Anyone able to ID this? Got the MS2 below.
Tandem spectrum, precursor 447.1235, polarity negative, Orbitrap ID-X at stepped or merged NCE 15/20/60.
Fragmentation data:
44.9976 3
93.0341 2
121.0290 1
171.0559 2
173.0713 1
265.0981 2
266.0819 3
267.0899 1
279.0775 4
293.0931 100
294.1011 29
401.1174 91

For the [M+HCOO]- case the neutral comes to 447.1235 - 44.9982 = 402.1253 Da.
Formula: C20H22N2O5S, +0.9 ppm, RDBE 11 (one of 84 candidates at 5 ppm).
Interpretation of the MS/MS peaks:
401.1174 C20H21N2O5S-, loss of formic acid from the adduct (CH2O2)
293.0931 C17H13N2O3-, loss of C4H10O4S
279.0775 C16H11N2O3-, loss of C5H12O4S
Cleavage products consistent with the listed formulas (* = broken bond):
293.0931 *N1CCCc2ccc(NC(=O)c3ccc4c(c3)OCO4)cc21
Final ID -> CCCS(=O)(=O)N1CCCc2ccc(NC(=O)c3ccc4c(c3)OCO4)cc21 | C20H22N2O5S
